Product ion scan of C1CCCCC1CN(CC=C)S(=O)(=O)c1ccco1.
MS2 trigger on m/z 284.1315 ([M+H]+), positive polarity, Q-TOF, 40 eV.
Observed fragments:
77.0396,9.3(C6H5+) 79.0555,13.3(C6H7+) 81.0709,4.3(C6H9+) 82.0296,2.1 83.0137,35.6 95.0868,6.6(C7H11+) 96.0452,3.2 96.0823,2.4(C6H10N+) 97.1023,12.2(C7H13+) 107.0499,3.4 124.0767,3.4 130.9808,100.0(C4H3O3S+)
CCS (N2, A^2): 160.3
